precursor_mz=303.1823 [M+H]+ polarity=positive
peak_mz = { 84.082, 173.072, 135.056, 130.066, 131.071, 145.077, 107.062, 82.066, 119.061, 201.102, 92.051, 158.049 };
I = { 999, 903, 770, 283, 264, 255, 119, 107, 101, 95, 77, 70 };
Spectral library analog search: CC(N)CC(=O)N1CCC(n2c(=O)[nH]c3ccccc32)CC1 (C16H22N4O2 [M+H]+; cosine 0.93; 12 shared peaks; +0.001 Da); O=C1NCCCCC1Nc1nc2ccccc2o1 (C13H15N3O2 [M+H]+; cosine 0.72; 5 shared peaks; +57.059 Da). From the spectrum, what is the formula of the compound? C16H22N4O2. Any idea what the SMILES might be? c12ccccc1n(C1CCN(C(=O)CCNC)CC1)c(=O)[nH]2. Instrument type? Bruker timsTOF Pro 2. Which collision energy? 60 eV. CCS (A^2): 169.6.
